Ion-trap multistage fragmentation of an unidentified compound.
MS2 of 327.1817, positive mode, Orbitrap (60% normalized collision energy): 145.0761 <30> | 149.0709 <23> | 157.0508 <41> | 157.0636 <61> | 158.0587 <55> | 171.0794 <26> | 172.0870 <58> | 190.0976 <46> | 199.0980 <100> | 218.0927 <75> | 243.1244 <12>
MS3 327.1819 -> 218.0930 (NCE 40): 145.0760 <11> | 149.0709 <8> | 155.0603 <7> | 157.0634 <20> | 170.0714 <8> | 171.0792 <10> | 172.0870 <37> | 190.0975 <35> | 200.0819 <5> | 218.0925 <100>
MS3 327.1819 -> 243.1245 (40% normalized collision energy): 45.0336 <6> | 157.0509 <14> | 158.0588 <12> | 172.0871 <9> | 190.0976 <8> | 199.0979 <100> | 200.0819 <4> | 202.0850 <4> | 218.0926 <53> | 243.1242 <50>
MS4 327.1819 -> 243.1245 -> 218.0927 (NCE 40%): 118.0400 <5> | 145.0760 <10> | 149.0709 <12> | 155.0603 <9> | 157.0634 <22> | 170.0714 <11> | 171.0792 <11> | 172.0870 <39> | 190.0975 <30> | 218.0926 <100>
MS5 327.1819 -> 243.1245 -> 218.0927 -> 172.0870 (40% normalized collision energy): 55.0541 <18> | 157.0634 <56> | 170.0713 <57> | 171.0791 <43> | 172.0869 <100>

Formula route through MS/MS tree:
C18H23N4O2+ -(C5H8O)-> C13H15N4O+
- Fragmented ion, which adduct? [M+H]+
- Neutral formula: C18H22N4O2
- Any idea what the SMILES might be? O=C(c1ccnc2nc(CC3CC3)[nH]c12)N1CCOCC12CCC2
